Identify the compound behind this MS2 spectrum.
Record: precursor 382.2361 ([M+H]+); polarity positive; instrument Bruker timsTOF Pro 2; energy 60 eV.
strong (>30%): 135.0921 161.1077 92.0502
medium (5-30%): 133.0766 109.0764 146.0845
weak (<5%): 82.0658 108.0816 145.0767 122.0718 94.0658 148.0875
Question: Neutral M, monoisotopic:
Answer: 381.2277
Question: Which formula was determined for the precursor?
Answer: C20H28N7O+
Question: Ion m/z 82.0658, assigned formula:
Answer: C5H8N+
Question: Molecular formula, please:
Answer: C20H27N7O
Question: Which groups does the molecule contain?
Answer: amide, tertiary amine, aniline nitrogen, pyridine, piperazine
Question: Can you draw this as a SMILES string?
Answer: Cc1ccnc(N2CCN(CC(=O)N3CCN(c4cnccn4)CC3)CC2)c1
